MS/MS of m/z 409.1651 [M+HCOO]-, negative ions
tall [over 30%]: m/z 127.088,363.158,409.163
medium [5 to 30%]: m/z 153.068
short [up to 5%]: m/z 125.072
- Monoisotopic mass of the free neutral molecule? 364.1666
- State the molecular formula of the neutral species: C18H25ClN4O2
- Assign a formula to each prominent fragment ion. 363.158 C18H24ClN4O2-; 153.068 C7H9N2O2-; 127.088 C6H11N2O-
- SMILES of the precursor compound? O=C(NCCNC(=O)C1CC1)NC1CCCN(c2ccccc2Cl)C1
- Instrument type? Bruker timsTOF Pro 2
- Energy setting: 20/40/60 eV combined
- Collision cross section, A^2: 205.3
